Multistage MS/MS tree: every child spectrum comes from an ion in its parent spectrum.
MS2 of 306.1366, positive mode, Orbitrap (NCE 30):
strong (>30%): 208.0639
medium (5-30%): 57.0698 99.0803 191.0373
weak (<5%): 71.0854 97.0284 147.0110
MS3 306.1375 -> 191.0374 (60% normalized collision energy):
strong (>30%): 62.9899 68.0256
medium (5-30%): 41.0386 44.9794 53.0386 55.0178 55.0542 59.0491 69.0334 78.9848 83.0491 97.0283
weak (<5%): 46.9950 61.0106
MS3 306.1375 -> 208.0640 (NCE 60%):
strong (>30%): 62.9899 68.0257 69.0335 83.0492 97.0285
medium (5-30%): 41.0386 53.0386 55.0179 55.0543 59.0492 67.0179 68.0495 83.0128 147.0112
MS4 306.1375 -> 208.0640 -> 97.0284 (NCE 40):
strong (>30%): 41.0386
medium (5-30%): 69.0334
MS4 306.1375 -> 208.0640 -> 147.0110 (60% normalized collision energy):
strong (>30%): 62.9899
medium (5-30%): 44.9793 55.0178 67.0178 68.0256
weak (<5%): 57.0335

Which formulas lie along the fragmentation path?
C13H24NO5S+ -(C6H13NO)-> C7H11O4S+
C13H24NO5S+ -(C6H10O)-> C7H14NO4S+ -(C2H9NO2S)-> C5H5O2+
C13H24NO5S+ -(C6H10O)-> C7H14NO4S+ -(C2H7NO)-> C5H7O3S+
Q: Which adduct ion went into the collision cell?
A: [M+H]+
Q: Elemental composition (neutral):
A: C13H23NO5S
Q: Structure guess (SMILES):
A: COC(=O)C1(CNC(=O)CC(C)(C)C)CC1S(C)(=O)=O
